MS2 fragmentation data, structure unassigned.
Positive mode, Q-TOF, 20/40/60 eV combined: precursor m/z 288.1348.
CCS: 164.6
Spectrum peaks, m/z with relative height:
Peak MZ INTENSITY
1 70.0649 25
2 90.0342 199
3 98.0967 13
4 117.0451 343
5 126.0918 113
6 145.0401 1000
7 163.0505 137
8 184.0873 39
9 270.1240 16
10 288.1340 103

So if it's [M+H]+, the molecule itself is 288.1348 - 1.0073 = 287.1275 Da.
Searched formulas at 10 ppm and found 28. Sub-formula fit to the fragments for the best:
C7H19ClFN7O2 +0.9 ppm, 55%
C15H17N3O3 +1.9 ppm, 100%
C8H14FN9O2 +7.2 ppm, 46%
Best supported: C15H17N3O3, mass error +1.9 ppm, RDBE 9.
Assigned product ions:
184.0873 C11H10N3+, loss of C4H8O3
145.0401 C8H5N2O+, loss of C7H13NO2
126.0918 C7H12NO+, loss of C8H6N2O2
117.0451 C7H5N2+, loss of C8H13NO3
90.0342 C6H4N+, loss of C9H14N2O3
Identification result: 3-(N-cyclopropyl-1-{imidazo[1,2-a]pyridin-2-yl}formamido)-2-methylpropanoic acid (C15H17N3O3) with SMILES N(CC(C)C(=O)O)(C(=O)c1cn2ccccc2n1)C1CC1.
